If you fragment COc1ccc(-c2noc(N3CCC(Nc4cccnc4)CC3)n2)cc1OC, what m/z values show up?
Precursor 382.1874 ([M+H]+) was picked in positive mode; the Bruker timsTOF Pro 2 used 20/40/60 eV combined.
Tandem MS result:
{{78.034, 90} <C5H4N+>|{105.045, 230} <C6H5N2+>|{133.076, 306} <C8H9N2+>|{159.092, 99} <C10H11N2+>|{176.083, 999} <C9H10N3O+>|{177.073, 285}|{204.114, 441} <C11H14N3O+>|{382.188, 196} <C20H24N5O3+>}
CCS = 187.7
